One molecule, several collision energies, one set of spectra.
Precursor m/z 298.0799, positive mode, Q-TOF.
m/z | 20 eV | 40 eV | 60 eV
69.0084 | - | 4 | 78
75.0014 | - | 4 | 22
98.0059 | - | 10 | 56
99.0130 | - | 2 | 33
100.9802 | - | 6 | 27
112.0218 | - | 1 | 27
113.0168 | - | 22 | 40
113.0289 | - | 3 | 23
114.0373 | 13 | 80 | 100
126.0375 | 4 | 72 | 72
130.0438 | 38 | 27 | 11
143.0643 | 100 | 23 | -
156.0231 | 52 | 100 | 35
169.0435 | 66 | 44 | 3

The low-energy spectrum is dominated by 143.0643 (C6H11N2S+), the high-energy spectrum by 114.0373 (C5H8NS+).
Adduct: [M+H]+
Fragments: 169.0435 C7H9N2OS+; 156.0231 C5H6N3OS+; 143.0643 C6H11N2S+; 130.0438 C4H8N3S+; 126.0375 C6H8NS+; 114.0373 C5H8NS+; 113.0289 C5H7NS+; 113.0168 C4H5N2S+
Formula: C11H15N5OS2
Smiles: CCc1nnc(NC(=O)NCC(C)c2nccs2)s1
